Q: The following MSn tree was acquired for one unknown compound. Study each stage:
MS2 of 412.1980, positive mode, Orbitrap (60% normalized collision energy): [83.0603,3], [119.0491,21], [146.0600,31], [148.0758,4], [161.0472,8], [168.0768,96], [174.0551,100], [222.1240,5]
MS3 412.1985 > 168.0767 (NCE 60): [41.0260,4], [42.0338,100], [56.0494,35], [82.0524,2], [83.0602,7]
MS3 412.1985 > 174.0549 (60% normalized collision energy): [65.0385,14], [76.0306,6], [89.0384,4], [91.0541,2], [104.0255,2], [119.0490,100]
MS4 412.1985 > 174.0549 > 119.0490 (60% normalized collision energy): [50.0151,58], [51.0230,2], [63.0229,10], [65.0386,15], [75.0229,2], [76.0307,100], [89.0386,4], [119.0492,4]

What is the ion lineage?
C21H26N5O4+ -(C14H16N2O2)-> C7H10N3O2+
C21H26N5O4+ -(C11H18N4O2)-> C10H8NO2+ -(C2HNO)-> C8H7O+
1. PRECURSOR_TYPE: [M+H]+
2. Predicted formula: C21H25N5O4
3. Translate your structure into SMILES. COc1ccc2cc(C(=O)NC3CCN(c4cn(C)c(=O)n(C)c4=O)CC3)[nH]c2c1
